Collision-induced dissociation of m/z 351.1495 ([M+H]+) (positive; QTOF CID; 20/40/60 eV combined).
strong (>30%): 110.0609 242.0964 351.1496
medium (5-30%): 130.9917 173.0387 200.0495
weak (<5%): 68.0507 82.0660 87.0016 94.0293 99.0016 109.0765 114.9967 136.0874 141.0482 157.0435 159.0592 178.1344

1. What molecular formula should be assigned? C16H22N4O3S
2. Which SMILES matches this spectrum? Cc1ccc(OC2CCN(S(=O)(=O)c3cn(C(C)C)cn3)C2)cn1
